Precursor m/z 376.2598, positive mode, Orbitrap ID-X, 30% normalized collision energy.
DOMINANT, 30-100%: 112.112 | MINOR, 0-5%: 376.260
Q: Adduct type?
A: [M+H]+
Q: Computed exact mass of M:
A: 375.2522
Q: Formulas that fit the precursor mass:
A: C21H33N3O3 (+0.9 ppm), C14H33N9OS (-0.9 ppm), C18H34FN3O4 (-2.2 ppm), C20H38ClNO3 (-4.0 ppm), C16H33F4N3O2 (+4.4 ppm); 11 CHNOPSFCl formulas within 5 ppm
Q: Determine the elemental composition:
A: C21H33N3O3
Q: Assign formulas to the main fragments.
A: 112.112 C7H14N+
Q: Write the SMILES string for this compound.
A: C(C1CCCCN1C)N1CCN(C(=O)Cc2cc(OC)ccc2OC)CC1
